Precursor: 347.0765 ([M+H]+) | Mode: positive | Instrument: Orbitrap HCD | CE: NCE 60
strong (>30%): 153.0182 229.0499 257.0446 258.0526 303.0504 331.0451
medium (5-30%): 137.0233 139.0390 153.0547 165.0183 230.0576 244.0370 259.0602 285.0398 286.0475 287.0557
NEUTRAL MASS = 346.0689
PRECURSOR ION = C17H15O8+
FRAGMENTS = 331.0451 C16H11O8+, 303.0504 C15H11O7+, 287.0557 C15H11O6+, 285.0398 C15H9O6+, 258.0526 C14H10O5+, 257.0446 C14H9O5+, 153.0182 C7H5O4+, 139.0390 C7H7O3+
DIAGNOSTIC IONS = 153.0182 = flavonoid A-ring RDA ion (1,3A+)
FORMULA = C17H14O8
RDBE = 11
CLASS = Phenylpropanoids and polyketides / Flavonoids
NP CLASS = Shikimates and Phenylpropanoids / Flavonoids / Flavonols
GROUPS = phenol, methoxy, benzene ring
SMILES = COc1cc(-c2oc3cc(O)cc(O)c3c(=O)c2O)cc(OC)c1O
NAME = Syringetin
